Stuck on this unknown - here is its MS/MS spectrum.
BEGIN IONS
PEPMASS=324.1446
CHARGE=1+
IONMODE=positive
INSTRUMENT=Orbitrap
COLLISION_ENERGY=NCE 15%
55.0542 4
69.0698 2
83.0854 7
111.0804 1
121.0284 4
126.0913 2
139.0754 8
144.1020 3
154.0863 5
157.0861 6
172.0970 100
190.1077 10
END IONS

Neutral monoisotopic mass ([M+H]+): 324.1446 - 1.0073 = 323.1373 Da
Candidates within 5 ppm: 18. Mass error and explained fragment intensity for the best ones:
C9H21N7O4S -0.8 ppm, 97%
C16H21NO6 +1.3 ppm, 100%
C13H22FNO7 -2.2 ppm, 97%
C11H22ClN5O4 +4.0 ppm, 97%
Top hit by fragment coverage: C16H21NO6 [+1.3 ppm, RDBE 7]
Fragment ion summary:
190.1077 C8H16NO4+, loss of C8H6O2
172.0970 C8H14NO3+, loss of C8H8O3
157.0861 C8H13O3+, loss of C8H9NO3
154.0863 C8H12NO2+, loss of C8H10O4
139.0754 C8H11O2+, loss of C8H11NO4
121.0284 C7H5O2+, loss of C9H17NO4
83.0854 C6H11+, loss of C10H11NO6
Fragment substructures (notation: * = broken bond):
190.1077 *OC(=O)CCCCCCC(=O)NO
172.0970 *C(=O)CCCCCCC(=O)NO
157.0861 *OC(=O)CCCCCCC(*)=O
154.0863 *NC(=O)CCCCCCC(*)=O
Hit: Remetinostat, C16H21NO6, COC(=O)c1ccc(OC(=O)CCCCCCC(=O)NO)cc1
